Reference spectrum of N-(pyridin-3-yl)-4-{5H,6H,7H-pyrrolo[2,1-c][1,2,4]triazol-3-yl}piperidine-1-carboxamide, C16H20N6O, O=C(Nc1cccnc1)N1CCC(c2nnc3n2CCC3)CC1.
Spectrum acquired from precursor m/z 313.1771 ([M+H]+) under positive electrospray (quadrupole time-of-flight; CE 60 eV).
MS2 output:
# s [above 30% of base peak]
121.040 [C6H5N2O+]
# m [5-30%]
78.035 [C5H4N+]	82.066 [C5H8N+]	110.072 [C5H8N3+]	148.088 [C8H10N3+]	176.119 [C10H14N3+]	193.146 [C10H17N4+]
# w [below 5%]
85.077 [C4H9N2+]	93.045 [C5H5N2+]	94.030 [C5H4NO+]	109.077 [C6H9N2+]	136.088 [C7H10N3+]	150.102 [C8H12N3+]	191.130 [C10H15N4+]
Collision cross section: 173.9
